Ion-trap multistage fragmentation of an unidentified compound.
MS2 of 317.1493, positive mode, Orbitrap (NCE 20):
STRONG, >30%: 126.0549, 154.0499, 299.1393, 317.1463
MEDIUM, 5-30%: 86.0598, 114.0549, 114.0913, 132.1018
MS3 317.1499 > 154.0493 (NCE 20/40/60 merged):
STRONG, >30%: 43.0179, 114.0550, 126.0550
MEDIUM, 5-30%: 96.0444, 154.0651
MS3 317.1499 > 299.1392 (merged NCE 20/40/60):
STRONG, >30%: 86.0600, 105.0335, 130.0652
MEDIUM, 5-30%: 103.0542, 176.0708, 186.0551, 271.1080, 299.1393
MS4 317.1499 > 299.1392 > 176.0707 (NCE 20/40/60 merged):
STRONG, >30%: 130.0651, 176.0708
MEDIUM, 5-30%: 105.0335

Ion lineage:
C17H21N2O4+ -(H2O)-> C17H19N2O3+
{"adduct": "[M+H]+", "formula": "C17H20N2O4", "smiles": "O=C(Cc1cc(-c2ccccc2)on1)N1CCOCC1CCO"}
